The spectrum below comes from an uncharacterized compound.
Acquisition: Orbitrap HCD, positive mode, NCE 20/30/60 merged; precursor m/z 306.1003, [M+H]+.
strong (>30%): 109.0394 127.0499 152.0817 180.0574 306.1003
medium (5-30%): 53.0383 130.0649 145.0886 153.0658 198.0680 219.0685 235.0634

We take [M+H]+, so the intact neutral weighs 306.1003 - 1.0073 = 305.0930 Da.
Formula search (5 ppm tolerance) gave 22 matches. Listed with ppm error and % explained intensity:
C15H16ClN3O2 -0.3 ppm, 100%
C14H16N3O3P +0.3 ppm, 100%
C10H13F2N5O4 -1.8 ppm, 100%
C13H12FN5O3 +2.0 ppm, 100%
The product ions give C15H16ClN3O2 and C14H16N3O3P the same support; formula: C15H16ClN3O2 (-0.3 ppm, RDBE 9).
Fragments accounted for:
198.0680 C10H13ClNO+, loss of C5H4N2O
180.0574 C10H11ClN+, loss of C5H6N2O2
153.0658 C7H9N2O2+, loss of C8H8ClN
152.0817 C7H10N3O+, loss of C8H7ClO
145.0886 C10H11N+, loss of C5H6ClN2O2
130.0649 C9H8N+, loss of C6H9ClN2O2
109.0394 C5H5N2O+, loss of C10H12ClNO
53.0383 C4H5+, loss of C11H12ClN3O2
Fragment-to-structure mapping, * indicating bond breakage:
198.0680 *N1CCOC(c2ccc(Cl)cc2)C1
109.0394 *C(=O)c1cc(C)[nH]n1
Note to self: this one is Cc1cc(C(=O)N2CCOC(c3ccc(Cl)cc3)C2)n[nH]1, C15H16ClN3O2.
